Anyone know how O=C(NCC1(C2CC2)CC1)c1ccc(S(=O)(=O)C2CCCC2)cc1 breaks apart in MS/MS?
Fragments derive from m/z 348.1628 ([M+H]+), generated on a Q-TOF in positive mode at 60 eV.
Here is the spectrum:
HIGH, over 30%:
121.029
MID, 5 to 30%:
93.034 [C6H5O+], 104.026 [C7H4O+], 168.996 [C7H5O3S+]
LOW, up to 5%:
76.031 [C6H4+], 92.026 [C6H4O+]
Collision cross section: 191.6
